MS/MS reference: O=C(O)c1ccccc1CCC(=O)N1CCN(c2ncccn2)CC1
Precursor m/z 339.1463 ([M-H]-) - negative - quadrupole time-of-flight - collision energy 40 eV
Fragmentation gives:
m/z, rel. int., annotation
163.099, 999, C8H11N4-
94.041, 510, C4H4N3-
131.051, 399, C9H7O-
108.057, 373, C5H6N3-
103.055, 356, C8H7-
120.057, 129, C6H6N3-
134.073, 82, C7H8N3-
174.093, 77, C11H12NO-
93.046, 36, C5H5N2-
161.083, 27, C8H9N4-
CCS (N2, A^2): 186.0
